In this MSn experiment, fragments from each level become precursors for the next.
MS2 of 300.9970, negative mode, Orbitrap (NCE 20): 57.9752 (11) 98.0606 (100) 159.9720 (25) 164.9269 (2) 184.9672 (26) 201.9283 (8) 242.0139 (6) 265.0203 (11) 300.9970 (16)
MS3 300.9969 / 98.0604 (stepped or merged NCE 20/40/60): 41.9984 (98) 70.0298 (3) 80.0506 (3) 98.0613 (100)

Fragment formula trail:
C12H11Cl2N2OS-, minus C7H3Cl2NS gives C5H8NO-
1. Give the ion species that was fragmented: [M-H]-
2. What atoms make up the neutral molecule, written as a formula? C12H12Cl2N2OS
3. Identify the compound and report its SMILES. O=C(NC(=S)Nc1ccc(Cl)cc1Cl)C1CCC1
4. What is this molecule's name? N-[(2,4-dichlorophenyl)carbamothioyl]cyclobutanecarboxamide
